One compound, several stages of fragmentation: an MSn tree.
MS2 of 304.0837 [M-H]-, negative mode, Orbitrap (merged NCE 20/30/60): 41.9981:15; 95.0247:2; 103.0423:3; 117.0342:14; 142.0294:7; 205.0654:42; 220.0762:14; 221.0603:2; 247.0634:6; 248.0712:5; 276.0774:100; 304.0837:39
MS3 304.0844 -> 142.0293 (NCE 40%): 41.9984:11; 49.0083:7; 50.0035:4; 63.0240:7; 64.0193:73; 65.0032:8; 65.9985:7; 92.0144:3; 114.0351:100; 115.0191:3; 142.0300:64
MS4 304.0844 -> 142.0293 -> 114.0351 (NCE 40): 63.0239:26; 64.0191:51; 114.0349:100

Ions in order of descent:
C16H10N5O2- -(C7H6N4O)-> C9H4NO- -(CO)-> C8H4N-
1. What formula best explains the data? C16H11N5O2
2. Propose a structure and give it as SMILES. o1c(C(=O)Nc2cccc(-c3nn[nH]n3)c2)cc2ccccc12
